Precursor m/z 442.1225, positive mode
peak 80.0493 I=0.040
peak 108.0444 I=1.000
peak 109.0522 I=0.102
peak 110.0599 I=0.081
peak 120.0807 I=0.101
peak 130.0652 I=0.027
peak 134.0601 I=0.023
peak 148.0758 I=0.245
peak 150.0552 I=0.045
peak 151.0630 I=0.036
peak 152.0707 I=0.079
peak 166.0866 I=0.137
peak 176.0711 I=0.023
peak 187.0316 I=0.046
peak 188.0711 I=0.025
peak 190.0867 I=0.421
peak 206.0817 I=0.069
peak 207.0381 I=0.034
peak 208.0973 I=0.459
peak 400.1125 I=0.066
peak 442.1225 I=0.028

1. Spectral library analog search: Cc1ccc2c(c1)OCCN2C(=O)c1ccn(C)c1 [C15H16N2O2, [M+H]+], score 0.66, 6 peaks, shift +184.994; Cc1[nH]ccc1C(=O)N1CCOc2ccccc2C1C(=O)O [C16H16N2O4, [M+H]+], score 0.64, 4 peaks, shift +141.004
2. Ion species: [M+H]+
3. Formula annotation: C19H18F3N3O6
4. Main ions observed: 208.0973 C11H14NO3+; 190.0867 C11H12NO2+; 108.0444 C6H6NO+
5. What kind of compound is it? Benzene and substituted derivatives / Anilides
6. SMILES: CC(=O)Nc1ccc(OCC(C)(O)C(=O)Nc2ccc([N+](=O)[O-])c(C(F)(F)F)c2)cc1
7. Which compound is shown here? Andarine
8. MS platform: Orbitrap ID-X
9. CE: NCE 20/30/60 merged
